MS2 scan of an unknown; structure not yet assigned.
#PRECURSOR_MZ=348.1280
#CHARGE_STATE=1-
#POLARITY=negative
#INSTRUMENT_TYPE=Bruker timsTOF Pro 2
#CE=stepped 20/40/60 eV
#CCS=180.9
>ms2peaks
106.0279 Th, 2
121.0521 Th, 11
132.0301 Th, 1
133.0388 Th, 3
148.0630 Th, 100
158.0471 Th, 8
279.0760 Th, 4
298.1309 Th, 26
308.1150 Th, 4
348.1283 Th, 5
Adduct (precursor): [M-H]-
Theoretical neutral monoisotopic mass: 349.1350
The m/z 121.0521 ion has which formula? C5H5N4-
Which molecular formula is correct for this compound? C16H17F2N5O2
Structure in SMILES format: CCOc1cccc(CNc2ncnc3c2cnn3C)c1OC(F)F
Proposed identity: N-{[2-(difluoromethoxy)-3-ethoxyphenyl]methyl}-1-methyl-1H-pyrazolo[3,4-d]pyrimidin-4-amine
